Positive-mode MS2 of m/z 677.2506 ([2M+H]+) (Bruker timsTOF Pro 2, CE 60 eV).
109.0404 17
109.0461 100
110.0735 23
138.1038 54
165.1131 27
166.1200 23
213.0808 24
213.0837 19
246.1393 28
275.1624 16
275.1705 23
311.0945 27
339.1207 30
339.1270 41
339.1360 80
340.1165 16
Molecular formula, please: C15H19FN4O2S
Assign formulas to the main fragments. 213.0808 C8H13N4OS+; 165.1131 C8H13N4+
Which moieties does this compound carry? sulfonamide; benzene ring; aryl fluoride
Inferred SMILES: Cn1c(CNS(=O)(=O)Cc2ccc(F)cc2)nnc1C1CCC1
